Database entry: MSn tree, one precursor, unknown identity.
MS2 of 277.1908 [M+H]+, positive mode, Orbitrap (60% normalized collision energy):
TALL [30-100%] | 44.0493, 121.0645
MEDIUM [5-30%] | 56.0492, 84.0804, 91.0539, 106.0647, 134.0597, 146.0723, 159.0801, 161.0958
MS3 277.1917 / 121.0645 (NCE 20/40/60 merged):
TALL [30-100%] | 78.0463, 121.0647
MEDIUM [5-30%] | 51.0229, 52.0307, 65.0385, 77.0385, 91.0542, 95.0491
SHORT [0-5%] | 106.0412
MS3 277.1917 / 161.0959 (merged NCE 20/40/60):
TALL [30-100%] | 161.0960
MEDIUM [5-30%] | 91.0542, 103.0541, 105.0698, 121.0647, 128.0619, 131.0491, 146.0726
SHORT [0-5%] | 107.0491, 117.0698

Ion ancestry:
C16H25N2O2+, minus C8H16N2O gives C8H9O+
C16H25N2O2+, minus C5H12N2O gives C11H13O+
Formula	C16H24N2O2
Smiles	COc1ccc(C2C(CNC(C)=O)CCCN2C)cc1
